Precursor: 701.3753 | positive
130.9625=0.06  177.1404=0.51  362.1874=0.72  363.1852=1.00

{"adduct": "[2M+Na]+", "neutral_mass": "339.1947", "formula": "C20H25N3O2", "groups": "phenol; aniline nitrogen; urea; benzene ring; piperazine", "smiles": "c1ccc(O)cc1C(C)NC(=O)N1CCN(c2cccc(C)c2)CC1", "instrument": "Bruker timsTOF Pro 2", "collision_energy": "40 eV", "ccs": "268.4"}
